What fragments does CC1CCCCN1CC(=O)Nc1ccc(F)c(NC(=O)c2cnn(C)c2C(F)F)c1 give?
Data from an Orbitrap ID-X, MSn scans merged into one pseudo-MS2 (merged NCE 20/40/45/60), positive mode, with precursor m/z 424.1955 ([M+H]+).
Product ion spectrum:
42.034(3.9)
44.050(21.8)
55.054(31.7)
69.070(2.4)
83.086(2.3)
84.081(2.2)
112.112(100.0)
424.196(2.1)
